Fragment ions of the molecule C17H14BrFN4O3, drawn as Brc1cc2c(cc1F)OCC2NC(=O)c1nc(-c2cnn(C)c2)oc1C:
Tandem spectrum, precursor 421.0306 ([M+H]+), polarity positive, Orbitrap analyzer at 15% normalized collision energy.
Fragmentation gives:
strong (>30%): 207.0876 [C9H11N4O2+] 208.0716
medium (5-30%): 214.9502 [C8H5BrFO+]
